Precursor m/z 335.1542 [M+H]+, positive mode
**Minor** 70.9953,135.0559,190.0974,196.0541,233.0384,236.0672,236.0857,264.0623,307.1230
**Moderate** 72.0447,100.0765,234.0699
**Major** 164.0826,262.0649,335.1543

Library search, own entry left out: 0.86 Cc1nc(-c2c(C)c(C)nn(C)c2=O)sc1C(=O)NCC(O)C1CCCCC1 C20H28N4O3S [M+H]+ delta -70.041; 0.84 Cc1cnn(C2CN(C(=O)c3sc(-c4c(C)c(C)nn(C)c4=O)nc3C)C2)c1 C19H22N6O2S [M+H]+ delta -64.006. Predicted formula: C16H22N4O2S. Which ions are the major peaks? 262.0649 C12H12N3O2S+; 234.0699 C11H12N3OS+; 100.0765 C5H10NO+; 72.0447 C3H6NO+. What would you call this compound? N,N-diethyl-4-methyl-2-(2,5,6-trimethyl-3-oxo-2,3-dihydropyridazin-4-yl)-1,3-thiazole-5-carboxamide. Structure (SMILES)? CCN(CC)C(=O)c1sc(-c2c(C)c(C)nn(C)c2=O)nc1C. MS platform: Bruker timsTOF Pro 2. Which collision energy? stepped 20/40/60 eV. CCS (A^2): 179.7.
